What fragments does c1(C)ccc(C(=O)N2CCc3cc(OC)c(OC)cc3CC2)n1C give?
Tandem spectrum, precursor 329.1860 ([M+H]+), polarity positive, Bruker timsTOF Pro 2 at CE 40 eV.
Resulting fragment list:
m/z 94.065[5] "C6H8N+", 122.060[100] "C7H8NO+", 145.065[2] "C10H9O+", 159.081[2] "C11H11O+", 160.089[14] "C11H12O+", 163.076[5] "C10H11O2+", 176.084[9] "C11H12O2+", 191.107[10] "C12H15O2+", 219.089[2], 234.113[2] "C13H16NO3+".
Ion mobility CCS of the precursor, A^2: 176.2
